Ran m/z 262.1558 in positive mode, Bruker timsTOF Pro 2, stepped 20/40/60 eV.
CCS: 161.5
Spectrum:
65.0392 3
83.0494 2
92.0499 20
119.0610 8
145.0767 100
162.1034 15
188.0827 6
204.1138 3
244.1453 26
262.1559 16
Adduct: [M+H]+
Formula: C14H19N3O2
Smiles: CC(NC(=O)CC(C)(C)O)c1nc2ccccc2[nH]1
